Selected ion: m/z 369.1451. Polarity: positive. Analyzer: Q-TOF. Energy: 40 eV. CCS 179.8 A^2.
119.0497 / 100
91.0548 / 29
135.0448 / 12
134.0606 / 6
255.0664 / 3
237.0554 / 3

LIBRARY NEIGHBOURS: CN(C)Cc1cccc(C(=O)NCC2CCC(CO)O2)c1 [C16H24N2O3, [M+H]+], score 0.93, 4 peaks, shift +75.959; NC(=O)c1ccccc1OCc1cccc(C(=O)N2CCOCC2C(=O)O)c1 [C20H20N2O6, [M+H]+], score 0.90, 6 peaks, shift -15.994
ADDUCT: [M+H]+
FORMULA: C20H20N2O5
DIAGNOSTIC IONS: 91.0548 = benzyl/tropylium
SMILES: NC(=O)c1ccccc1OCc1cccc(C(=O)N2CCCC2C(=O)O)c1
